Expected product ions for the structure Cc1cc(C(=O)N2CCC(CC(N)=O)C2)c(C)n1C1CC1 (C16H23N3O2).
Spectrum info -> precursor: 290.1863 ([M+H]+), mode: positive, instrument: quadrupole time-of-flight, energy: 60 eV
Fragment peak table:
[77.0389,61%] C6H5+ | [79.0545,10%] C6H7+ | [80.0255,11%] | [91.0542,69%] C7H7+ | [92.0496,35%] C6H6N+ | [93.0579,69%] C6H7N+ | [93.0697,16%] | [94.0655,26%] C6H8N+ | [115.0563,12%] C9H7+ | [118.0658,37%] C8H8N+ | [119.0746,18%] C8H9N+ | [120.0446,100%] C7H6NO+ | [121.0520,96%] C7H7NO+ | [122.0593,72%] C7H8NO+ | [132.0801,11%] C9H10N+ | [162.0926,88%] C10H12NO+
CCS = 168.8
